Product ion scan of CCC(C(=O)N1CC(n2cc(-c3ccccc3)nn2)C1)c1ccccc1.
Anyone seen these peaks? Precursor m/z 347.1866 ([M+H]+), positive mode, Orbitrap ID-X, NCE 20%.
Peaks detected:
56.0494=0.55 C3H6N+
91.0542=0.04 C7H7+
119.0855=0.36 C9H11+
145.1012=0.37
146.0713=0.13 C8H8N3+
172.1124=0.03 C12H14N+
201.1135=0.27 C11H13N4+
202.1229=0.11 C13H16NO+
347.1865=1.00 C21H23N4O+
